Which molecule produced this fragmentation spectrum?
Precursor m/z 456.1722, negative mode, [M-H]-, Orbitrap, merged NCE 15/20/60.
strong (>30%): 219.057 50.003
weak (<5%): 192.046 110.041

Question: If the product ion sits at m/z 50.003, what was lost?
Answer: C24H23FN2O3
Question: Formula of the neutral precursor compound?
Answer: C27H24FN3O3
Question: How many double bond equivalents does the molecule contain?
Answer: 17
Question: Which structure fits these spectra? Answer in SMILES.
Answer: COc1cc(=O)n(-c2ccc(F)cc2)nc1C(=O)NCCC(c1ccccc1)c1ccccc1
